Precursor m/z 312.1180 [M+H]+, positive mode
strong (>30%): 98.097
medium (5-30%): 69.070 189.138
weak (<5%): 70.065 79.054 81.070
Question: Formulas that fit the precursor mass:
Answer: C8H18ClN7O4 (-0.5 ppm), C14H18FN3O2S (+1.1 ppm), C11H16F3N3O4 (+4.6 ppm), C7H18F4N5O2P (-8.7 ppm), C10H14FN9S (+9.7 ppm); 39 CHNOPSFCl formulas within 10 ppm
Question: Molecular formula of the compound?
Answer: C14H18FN3O2S
Question: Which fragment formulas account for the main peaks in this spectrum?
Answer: 98.097 C6H12N+; 81.070 C6H9+; 69.070 C5H9+
Question: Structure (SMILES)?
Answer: CN(C1CCCNCC1)S(=O)(=O)c1cc(F)cc(C#N)c1
Question: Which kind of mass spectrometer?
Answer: Bruker timsTOF Pro 2
Question: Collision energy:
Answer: 40 eV
Question: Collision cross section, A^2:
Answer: 174.0
